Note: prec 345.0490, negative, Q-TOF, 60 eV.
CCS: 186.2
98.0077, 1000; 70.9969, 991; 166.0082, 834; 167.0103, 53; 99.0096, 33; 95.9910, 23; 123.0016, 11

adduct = [M-H]-
formula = C15H14N4O2S2
smiles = c1c(Cc2nnc(NC(=O)c3scnc3C)s2)cccc1OC
name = N-{5-[(3-methoxyphenyl)methyl]-1,3,4-thiadiazol-2-yl}-4-methyl-1,3-thiazole-5-carboxamide
